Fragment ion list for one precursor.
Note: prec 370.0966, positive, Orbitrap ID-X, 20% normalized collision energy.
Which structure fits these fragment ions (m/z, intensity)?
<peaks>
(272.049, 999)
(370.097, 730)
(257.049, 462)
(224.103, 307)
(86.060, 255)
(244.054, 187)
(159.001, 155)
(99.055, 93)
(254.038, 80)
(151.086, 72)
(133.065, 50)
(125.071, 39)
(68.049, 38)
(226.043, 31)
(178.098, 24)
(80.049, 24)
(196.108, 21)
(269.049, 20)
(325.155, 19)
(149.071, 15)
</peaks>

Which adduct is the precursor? [M+H]+. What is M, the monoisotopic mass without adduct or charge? 369.0892. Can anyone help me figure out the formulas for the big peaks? 272.049 C12H12ClFNO3+; 224.103 C10H14N3O3+; 86.060 C4H8NO+. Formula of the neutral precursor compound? C16H17ClFN3O4. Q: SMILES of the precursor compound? CCc1nnc(C2CC(O)CN2C(=O)COc2ccc(F)c(Cl)c2)o1.
